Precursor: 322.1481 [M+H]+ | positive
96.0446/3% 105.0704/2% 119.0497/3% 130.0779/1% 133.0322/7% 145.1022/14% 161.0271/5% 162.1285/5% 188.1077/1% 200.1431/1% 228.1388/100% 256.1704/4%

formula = C17H23NO3S
precursor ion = C17H24NO3S+
smiles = Cc1ccccc1C1CCN(C(=O)CC2CCS(=O)(=O)C2)C1
name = 3-{2-[3-(2-methylphenyl)pyrrolidin-1-yl]-2-oxoethyl}-1lambda6-thiolane-1,1-dione
instrument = Bruker timsTOF Pro 2
collision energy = 40 eV
ccs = 178.1
